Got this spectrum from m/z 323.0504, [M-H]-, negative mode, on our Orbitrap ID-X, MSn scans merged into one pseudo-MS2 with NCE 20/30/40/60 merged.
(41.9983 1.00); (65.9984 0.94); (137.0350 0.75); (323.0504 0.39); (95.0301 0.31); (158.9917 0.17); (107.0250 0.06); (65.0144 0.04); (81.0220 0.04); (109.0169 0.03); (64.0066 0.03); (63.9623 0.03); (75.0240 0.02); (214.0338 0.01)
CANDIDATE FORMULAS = C14H13FN2O4S (-1.0 ppm), C12H7F3N6O2 (-1.8 ppm), C7H16ClF2N4O4P (+3.4 ppm), C12H19Cl2N2O2P (+4.8 ppm); 46 CHNOPSFCl formulas within 5 ppm
FORMULA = C14H13FN2O4S
FRAGMENTS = 158.9917 C6H4FO2S-; 137.0350 C6H5N2O2-; 95.0301 C6H4F-; 65.9984 C3NO-; 41.9983 CNO-
SMILES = Cc1cc(C(=O)N2CC(S(=O)(=O)c3ccc(F)cc3)C2)no1
